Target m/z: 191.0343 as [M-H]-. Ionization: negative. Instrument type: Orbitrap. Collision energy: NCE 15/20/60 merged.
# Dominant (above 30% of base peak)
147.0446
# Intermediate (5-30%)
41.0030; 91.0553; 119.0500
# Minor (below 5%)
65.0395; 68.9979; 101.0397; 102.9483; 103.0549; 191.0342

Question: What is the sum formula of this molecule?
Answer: C10H8O4
Question: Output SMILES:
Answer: O=C(O)C1=Cc2cccc(O)c2OC1
